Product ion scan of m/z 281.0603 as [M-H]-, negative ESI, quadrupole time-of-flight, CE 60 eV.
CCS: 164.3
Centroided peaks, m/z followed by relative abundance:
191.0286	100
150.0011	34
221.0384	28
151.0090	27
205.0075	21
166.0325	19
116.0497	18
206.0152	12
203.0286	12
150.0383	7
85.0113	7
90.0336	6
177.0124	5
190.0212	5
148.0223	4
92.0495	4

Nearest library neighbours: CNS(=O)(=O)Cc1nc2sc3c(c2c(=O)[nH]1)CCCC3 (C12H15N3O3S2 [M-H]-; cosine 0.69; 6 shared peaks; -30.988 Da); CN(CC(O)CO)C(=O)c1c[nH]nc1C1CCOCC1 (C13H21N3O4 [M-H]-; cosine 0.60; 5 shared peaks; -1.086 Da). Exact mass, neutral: 282.0674. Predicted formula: C12H14N2O4S. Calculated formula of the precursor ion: C12H13N2O4S-. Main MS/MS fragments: 221.0384 C10H9N2O2S-; 191.0286 C9H7N2OS-; 150.0011 C7H4NOS-. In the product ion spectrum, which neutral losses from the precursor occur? C2H4O2 (acetic acid) to 221.0384. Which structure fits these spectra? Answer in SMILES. c1(CC)c(C)sc2[nH]c(COCC(=O)O)nc(=O)c12.
